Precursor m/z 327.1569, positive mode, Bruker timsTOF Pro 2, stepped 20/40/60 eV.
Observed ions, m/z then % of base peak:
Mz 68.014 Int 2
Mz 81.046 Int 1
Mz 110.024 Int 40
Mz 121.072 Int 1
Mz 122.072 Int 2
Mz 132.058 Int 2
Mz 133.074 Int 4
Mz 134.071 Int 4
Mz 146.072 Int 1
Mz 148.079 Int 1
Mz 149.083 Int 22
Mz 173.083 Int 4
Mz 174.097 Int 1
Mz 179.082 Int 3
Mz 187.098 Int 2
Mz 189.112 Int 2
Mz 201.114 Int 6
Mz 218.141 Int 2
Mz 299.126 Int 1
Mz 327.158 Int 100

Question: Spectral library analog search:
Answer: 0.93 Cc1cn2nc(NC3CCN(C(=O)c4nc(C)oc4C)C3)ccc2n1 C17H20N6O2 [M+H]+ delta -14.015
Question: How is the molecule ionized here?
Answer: [M+H]+
Question: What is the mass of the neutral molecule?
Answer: 326.1491
Question: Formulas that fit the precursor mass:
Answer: C18H21F3O2 (+0.8 ppm), C16H18N6O2 (+1.5 ppm), C14H28FO3PS (+4.7 ppm), C9H23N6O5P (+8.8 ppm); 47 CHNOPSFCl formulas within 10 ppm
Question: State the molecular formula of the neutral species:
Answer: C16H18N6O2
Question: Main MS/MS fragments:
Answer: 201.114 C11H13N4+; 173.083 C9H9N4+; 149.083 C7H9N4+; 134.071 C7H8N3+; 110.024 C5H4NO2+
Question: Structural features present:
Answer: amide, pyrrolidine, imidazole
Question: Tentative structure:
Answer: Cc1cn2nc(NC3CCN(C(=O)c4ncoc4C)C3)ccc2n1
